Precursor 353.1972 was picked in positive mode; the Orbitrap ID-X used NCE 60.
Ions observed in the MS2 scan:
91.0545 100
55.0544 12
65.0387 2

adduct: [M+H]+
precursor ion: C20H25N4O2+
formula: C20H24N4O2
smiles: O=C(c1cnc(OCc2ccccc2)cn1)N1CCN(CC2CC2)CC1
